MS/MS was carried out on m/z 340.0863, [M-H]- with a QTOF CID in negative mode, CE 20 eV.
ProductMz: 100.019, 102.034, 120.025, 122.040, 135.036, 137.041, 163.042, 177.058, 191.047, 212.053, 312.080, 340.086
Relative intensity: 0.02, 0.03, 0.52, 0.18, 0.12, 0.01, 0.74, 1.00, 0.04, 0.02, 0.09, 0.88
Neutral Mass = 341.0924
Fragments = 177.058 C8H6FN4-; 163.042 C7H4FN4-
Formula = C16H12FN5O3
Smiles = O=C(Cn1nnc(-c2ccc(F)cc2)n1)Nc1ccc2c(c1)OCO2
Name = N-(1,3-dioxaindan-5-yl)-2-[5-(4-fluorophenyl)-2H-1,2,3,4-tetrazol-2-yl]acetamide
